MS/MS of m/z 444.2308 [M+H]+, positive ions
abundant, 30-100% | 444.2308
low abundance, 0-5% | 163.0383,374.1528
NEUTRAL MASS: 443.2243
FORMULA: C24H33N3O3S
SMILES: CCCCCn1c(SCC(=O)C(C)(C)C)nc2cc(C(=O)N3CCCC3)ccc2c1=O
INSTRUMENT: Orbitrap ID-X
COLLISION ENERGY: 20% (normalized)
